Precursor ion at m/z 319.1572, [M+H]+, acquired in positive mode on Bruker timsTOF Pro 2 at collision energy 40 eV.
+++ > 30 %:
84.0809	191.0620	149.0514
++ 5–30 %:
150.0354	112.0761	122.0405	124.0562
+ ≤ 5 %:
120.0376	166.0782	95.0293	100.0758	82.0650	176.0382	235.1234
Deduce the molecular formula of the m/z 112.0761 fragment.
C6H10NO+
Key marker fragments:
84.0809 = tetrahydropyridinium (piperidine type)
Which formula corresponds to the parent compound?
C16H19FN4O2
Functional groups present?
amide, secondary amine, benzene ring, piperidine, aryl fluoride
Which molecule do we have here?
N-[(2-fluorophenyl)(5-methyl-1,2,4-oxadiazol-3-yl)methyl]piperidine-3-carboxamide
Canonical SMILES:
C1CCC(C(=O)NC(c2noc(C)n2)c2ccccc2F)CN1
